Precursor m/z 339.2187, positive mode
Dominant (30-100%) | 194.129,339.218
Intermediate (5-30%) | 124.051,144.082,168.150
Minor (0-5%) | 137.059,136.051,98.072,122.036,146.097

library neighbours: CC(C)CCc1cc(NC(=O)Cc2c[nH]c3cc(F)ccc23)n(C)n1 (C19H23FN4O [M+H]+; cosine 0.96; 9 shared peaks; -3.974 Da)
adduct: [M+H]+
candidate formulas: C20H26N4O (+2.3 ppm), C19H31ClN2O (-3.2 ppm), C13H23FN10 (+6.8 ppm), C13H31N4O4P (+9.3 ppm); 24 CHNOPSFCl formulas within 10 ppm
formula: C20H26N4O
rdbe: 10
groups: amide, benzene ring, indole, pyrazole
smiles: Cc1ccc2c(CC(=O)Nc3cc(CCC(C)C)nn3C)c[nH]c2c1
instrument: Bruker timsTOF Pro 2
collision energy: 20/40/60 eV combined
ccs: 192.0
